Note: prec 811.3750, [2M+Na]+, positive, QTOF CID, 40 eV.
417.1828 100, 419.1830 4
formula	C20H30N2O4S
